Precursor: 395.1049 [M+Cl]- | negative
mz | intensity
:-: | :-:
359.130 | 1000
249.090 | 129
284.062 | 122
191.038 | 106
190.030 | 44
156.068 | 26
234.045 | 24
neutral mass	360.1353
candidate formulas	C18H21ClN4O2 (+0.5 ppm), C14H26ClFO7 (+1.1 ppm), C14H27F2O4PS (+5.3 ppm); 90 CHNOPSFCl formulas within 10 ppm
formula	C18H21ClN4O2
fragments	359.130 C18H20ClN4O2-; 191.038 C10H8ClN2-
smiles	c1(C)[nH]c(-c2cccc(Cl)c2)nc1C(=O)N1CC2OCCN(C)C2C1
name	4-[(4aS,7aR)-4-methyl-octahydropyrrolo[3,4-b][1,4]oxazine-6-carbonyl]-2-(3-chlorophenyl)-5-methyl-1H-imidazole
instrument	Bruker timsTOF Pro 2
collision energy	20/40/60 eV combined
ccs	278.6
